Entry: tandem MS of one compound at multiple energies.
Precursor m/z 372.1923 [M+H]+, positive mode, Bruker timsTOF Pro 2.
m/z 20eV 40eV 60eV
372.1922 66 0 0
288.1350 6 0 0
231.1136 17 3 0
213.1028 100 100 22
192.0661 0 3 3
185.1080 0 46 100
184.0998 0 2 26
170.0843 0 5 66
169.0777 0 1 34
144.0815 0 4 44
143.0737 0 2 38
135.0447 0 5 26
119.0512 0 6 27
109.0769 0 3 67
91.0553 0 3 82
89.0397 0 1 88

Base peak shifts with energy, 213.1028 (C13H13N2O+) first, then 185.1080 (C12H13N2+) at the top of the ramp.
{"fragments": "213.1028 C13H13N2O+, 185.1080 C12H13N2+, 184.0998 C12H12N2+, 170.0843 C11H10N2+, 169.0777 C11H9N2+, 119.0512 C8H7O+, 109.0769 C6H9N2+, 91.0553 C7H7+", "formula": "C20H25N3O4", "name": "2-(1-{3-[(3,5-dimethyl-1H-pyrazol-1-yl)methyl]phenyl}-N-(oxan-4-yl)formamido)acetic acid", "smiles": "Cc1cc(C)n(Cc2cccc(C(=O)N(CC(=O)O)C3CCOCC3)c2)n1"}
